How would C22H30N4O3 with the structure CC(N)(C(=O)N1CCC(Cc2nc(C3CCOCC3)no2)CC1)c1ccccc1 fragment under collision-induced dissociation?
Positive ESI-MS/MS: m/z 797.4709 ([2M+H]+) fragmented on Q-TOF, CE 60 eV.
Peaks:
Peak|mass|Relative intensity|ion
1|103.054|17|C8H7+
2|120.080|21|C8H10N+
3|131.051|17|C9H7O+
4|382.212|100|C22H28N3O3+
Collision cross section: 276.2
